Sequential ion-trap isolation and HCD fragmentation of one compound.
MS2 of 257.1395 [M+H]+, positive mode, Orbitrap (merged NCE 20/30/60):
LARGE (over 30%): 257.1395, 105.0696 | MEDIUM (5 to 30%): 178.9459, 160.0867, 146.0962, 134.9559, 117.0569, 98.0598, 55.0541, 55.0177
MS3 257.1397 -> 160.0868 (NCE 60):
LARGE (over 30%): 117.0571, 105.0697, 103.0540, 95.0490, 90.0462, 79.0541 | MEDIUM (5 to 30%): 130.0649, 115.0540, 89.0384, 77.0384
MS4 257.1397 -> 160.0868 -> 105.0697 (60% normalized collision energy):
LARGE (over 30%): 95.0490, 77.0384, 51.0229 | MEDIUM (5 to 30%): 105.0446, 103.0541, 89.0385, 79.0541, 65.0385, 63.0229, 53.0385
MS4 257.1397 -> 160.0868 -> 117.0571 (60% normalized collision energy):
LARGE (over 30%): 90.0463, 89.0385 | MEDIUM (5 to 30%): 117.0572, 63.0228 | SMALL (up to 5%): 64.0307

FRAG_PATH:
C14H17N4O+ -(C5H7NO)-> C9H10N3+ -(CHN3)-> C8H9+
C14H17N4O+ -(C5H7NO)-> C9H10N3+ -(CH3N2)-> C8H7N+
Formula	C14H16N4O
Smiles	n1(CC2CNC(=O)C2)cc(-c2ccc(C)cc2)nn1
